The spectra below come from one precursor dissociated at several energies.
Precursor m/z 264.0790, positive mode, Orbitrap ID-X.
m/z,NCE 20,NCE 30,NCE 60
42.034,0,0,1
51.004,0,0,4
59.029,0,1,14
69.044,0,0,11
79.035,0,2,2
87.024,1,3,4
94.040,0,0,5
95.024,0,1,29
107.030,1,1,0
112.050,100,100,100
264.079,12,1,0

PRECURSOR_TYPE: [M+H]+. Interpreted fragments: 112.050 C4H6N3O+; 95.024 C4H3N2O+; 69.044 C3H5N2+; 59.029 C3H4F+. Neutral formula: C9H11F2N3O4. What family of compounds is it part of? Nucleosides, nucleotides, and analogues > Pyrimidine nucleosides > Pyrimidine 2-deoxyribonucleosides. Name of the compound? gemcitabine. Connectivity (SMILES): C1(CO)OC(n2ccc(N)nc2=O)C(F)(F)C1O.
